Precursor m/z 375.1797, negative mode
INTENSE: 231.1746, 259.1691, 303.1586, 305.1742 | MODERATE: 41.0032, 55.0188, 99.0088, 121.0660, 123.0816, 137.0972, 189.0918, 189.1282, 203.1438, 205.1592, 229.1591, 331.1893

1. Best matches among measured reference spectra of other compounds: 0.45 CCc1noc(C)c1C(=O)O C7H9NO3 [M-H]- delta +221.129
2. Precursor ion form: [M-H]-
3. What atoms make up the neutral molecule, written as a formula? C21H28O6
4. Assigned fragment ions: 305.1742 C18H25O4-; 303.1586 C18H23O4-; 259.1691 C17H23O2-
5. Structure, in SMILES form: CC12CCC3C(C)(C)C(O)CCC3(C)C1Cc1c(oc(C(=O)O)cc1=O)O2
6. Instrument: Orbitrap ID-X
7. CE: NCE 60%
